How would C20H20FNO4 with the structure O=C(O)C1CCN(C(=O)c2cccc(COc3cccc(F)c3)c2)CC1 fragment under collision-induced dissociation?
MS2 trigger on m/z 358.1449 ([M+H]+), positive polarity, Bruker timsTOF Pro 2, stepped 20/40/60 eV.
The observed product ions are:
89.0393:11 90.0470:37 91.0544:12 112.0765:4 118.0422:49 119.0498:25 229.0669:100 246.1134:8 358.1452:73
Collision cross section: 183.1
